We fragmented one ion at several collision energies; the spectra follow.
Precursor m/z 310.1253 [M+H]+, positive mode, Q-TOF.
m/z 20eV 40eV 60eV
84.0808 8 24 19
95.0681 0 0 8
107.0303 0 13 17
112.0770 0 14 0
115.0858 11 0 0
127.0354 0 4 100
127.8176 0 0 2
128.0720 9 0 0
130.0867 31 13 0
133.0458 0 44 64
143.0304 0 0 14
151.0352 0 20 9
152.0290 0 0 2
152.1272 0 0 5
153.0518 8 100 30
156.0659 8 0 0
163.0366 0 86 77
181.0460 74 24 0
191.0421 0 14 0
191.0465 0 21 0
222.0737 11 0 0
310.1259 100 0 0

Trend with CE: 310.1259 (C16H18F2NO3+) dominant early, 127.0354 (C7H5F2+) dominant late.
{"formula": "C16H17F2NO3", "name": "1-[2-(2,4-difluorophenyl)cyclopropanecarbonyl]piperidine-4-carboxylic acid", "smiles": "C1(C(=O)N2CCC(C(=O)O)CC2)CC1c1ccc(F)cc1F"}
